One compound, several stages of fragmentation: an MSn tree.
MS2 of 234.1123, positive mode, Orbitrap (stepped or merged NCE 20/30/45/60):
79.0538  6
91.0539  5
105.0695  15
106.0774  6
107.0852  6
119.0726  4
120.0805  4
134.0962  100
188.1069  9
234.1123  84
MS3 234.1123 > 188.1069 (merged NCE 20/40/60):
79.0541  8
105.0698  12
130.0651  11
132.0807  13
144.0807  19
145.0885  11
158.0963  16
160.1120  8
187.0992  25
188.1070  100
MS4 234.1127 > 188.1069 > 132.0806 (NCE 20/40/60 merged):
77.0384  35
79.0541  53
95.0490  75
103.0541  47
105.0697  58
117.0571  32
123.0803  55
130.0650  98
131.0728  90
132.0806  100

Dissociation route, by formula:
C13H16NO3+ -(CH2O2)-> C12H14NO+ -(C3H4O)-> C9H10N+
Adduct	[M+H]+
Formula	C13H15NO3
Smiles	Cc1ccc(N2CC(C(=O)O)CC2=O)cc1C
